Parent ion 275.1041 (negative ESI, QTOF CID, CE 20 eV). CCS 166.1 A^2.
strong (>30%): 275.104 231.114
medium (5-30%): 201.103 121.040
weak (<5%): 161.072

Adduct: [M-H]-
Neutral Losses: CO2 (carbon dioxide) to 231.114
Formula: C14H16N2O4
Smiles: O=C(c1cccnc1)N1CC2COCCC2(C(=O)O)C1
Name: (3aS,7aS)-2-(pyridine-3-carbonyl)-octahydropyrano[3,4-c]pyrrole-7a-carboxylic acid
